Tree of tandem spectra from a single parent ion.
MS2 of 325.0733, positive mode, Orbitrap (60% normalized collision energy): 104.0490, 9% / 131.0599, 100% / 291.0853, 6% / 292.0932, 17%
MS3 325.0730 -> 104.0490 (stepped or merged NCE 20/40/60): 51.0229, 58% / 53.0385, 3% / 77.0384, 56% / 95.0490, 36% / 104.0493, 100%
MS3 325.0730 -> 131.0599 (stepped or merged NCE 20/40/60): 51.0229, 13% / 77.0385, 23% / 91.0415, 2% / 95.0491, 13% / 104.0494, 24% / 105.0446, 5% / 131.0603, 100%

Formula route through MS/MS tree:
C14H12F3N4S+ -(C6H5F3N2S)-> C8H7N2+
1. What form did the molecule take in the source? [M+H]+
2. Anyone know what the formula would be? C14H11F3N4S
3. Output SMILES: Cc1cc(C(F)(F)F)nc(SCc2nc3ccccc3[nH]2)n1
